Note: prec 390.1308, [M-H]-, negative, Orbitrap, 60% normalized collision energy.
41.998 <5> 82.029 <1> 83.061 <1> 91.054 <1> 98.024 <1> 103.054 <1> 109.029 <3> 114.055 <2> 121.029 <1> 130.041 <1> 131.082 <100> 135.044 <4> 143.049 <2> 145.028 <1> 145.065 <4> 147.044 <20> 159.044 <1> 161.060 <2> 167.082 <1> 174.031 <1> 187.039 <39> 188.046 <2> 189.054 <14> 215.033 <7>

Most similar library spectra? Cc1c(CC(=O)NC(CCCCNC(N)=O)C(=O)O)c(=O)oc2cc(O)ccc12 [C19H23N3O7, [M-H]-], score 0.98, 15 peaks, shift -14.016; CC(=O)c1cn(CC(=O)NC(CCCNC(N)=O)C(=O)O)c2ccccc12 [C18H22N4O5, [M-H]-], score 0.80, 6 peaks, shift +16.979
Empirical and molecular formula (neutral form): C18H21N3O7
What's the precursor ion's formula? C18H20N3O7-
Which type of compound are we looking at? Carboxylic acids and derivatives / Amino acids, peptides, and analogues
Candidate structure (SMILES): Cc1c(CC(=O)NC(CCCNC(N)=O)C(=O)O)c(=O)oc2cc(O)ccc12
Proper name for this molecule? EiM07-20341
